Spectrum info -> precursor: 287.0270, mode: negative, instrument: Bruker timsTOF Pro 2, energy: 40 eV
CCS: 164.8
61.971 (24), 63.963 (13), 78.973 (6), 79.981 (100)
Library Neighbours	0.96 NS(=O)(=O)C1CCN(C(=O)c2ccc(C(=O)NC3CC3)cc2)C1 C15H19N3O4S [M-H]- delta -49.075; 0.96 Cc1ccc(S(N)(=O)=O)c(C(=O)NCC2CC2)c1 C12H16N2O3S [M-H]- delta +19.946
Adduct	[M-H]-
Candidate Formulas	C8H14ClFN2O4S (-1.4 ppm), C11H13ClN2O3S (+2.6 ppm), C13H14Cl2O3 (+7.9 ppm); 59 CHNOPSFCl formulas within 10 ppm
Formula	C11H13ClN2O3S
Fragments	79.981 H2NO2S-, 78.973 HNO2S-, 63.963 O2S-, 61.971 NOS-
Groups	amide; sulfonamide; benzene ring; pyrrolidine; aryl chloride
Smiles	NS(=O)(=O)C1CCN(C(=O)c2ccc(Cl)cc2)C1
